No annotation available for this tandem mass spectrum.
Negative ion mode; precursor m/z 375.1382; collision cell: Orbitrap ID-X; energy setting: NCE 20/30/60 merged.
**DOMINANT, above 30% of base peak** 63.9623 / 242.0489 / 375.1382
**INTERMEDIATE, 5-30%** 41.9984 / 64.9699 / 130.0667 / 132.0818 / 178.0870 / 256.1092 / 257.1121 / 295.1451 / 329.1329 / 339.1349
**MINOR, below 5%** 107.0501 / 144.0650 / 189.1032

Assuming [M-H]-, what neutral mass results? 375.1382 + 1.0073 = 376.1455 Da.
Got 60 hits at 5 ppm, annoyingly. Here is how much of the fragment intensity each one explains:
C19H24N2O4S -0.5 ppm, 96%
C11H26ClFN6O3S -1.3 ppm, 79%
C14H25ClN6O2S +1.7 ppm, 66%
C12H24N8O2S2 -2.4 ppm, 66%
C14H27F3N2O2S2 -3.0 ppm, 78%
On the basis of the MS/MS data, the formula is C19H24N2O4S (-0.5 ppm; 9 rings and double bonds).
My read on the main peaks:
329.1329 C18H21N2O2S-, loss of CH2O2
242.0489 C10H12NO4S-, loss of C9H11N
178.0870 C10H12NO2-, loss of C9H11NO2S
64.9699 HO2S-, loss of C19H22N2O2
63.9623 O2S-, loss of C19H23N2O2
Substructure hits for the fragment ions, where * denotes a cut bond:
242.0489 *C(=O)CNC(=O)C1CC12CCS(=O)(=O)CC2
Pretty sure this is N(CC(=O)N1CCCc2ccccc21)C(=O)C1CC12CCS(=O)(=O)CC2 - formula checks out as C19H24N2O4S.
